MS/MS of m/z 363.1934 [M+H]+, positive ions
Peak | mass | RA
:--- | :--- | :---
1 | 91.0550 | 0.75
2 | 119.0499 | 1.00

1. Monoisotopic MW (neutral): 362.1855
2. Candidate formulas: C14H27ClF4N4 (+0.2 ppm), C20H22N6O (+1.7 ppm), C12H26N8O3S (+3.5 ppm); 55 CHNOPSFCl formulas within 10 ppm
3. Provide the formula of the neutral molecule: C20H22N6O
4. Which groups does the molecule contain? amide; tertiary amine; benzene ring; piperazine
5. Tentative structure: C1CN(Cc2nnnn2-c2ccccc2)CCN1C(=O)c1ccc(C)cc1
6. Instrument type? Bruker timsTOF Pro 2
7. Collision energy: 60 eV
8. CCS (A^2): 193.4
